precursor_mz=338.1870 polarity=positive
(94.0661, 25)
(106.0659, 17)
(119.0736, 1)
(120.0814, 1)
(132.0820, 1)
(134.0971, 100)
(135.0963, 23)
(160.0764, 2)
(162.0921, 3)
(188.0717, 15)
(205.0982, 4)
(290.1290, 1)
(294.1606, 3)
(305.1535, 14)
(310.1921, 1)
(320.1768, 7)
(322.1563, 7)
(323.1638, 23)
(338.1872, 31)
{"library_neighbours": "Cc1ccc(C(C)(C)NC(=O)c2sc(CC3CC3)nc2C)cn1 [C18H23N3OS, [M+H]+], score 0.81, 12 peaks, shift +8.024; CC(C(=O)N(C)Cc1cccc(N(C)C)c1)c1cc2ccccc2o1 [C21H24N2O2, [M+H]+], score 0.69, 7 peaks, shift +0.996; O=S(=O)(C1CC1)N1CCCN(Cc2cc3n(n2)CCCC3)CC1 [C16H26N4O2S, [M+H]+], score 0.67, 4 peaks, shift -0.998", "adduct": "[M+H]+", "formula": "C20H23N3O2", "fragments": "323.1638 C19H21N3O2+; 322.1563 C19H20N3O2+; 320.1768 C20H22N3O+; 305.1535 C19H19N3O+; 205.0982 C11H13N2O2+; 188.0717 C11H10NO2+; 134.0971 C9H12N+; 94.0661 C6H8N+", "smiles": "Cc1ccc(C(C)(C)NC(=O)c2ccc3c(c2)C(C)(C)C(=O)N3)cn1", "instrument": "Bruker timsTOF Pro 2", "collision_energy": "40 eV", "ccs": "195.8"}
